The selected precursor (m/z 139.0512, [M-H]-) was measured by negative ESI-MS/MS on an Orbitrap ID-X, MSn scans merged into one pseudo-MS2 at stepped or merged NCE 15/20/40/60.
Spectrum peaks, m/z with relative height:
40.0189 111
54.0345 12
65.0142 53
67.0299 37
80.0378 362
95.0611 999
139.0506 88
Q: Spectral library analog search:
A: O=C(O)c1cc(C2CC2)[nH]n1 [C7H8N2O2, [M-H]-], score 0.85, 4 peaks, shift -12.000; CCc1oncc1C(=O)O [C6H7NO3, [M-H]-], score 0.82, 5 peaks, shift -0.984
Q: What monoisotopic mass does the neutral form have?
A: 140.0586
Q: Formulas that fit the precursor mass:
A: C6H8N2O2 (-0.7 ppm)
Q: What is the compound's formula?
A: C6H8N2O2
Q: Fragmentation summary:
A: 95.0611 C5H7N2-; 80.0378 C4H4N2-; 67.0299 C3H3N2-; 65.0142 C3HN2-
Q: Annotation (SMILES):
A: CCc1cc(C(=O)O)n[nH]1
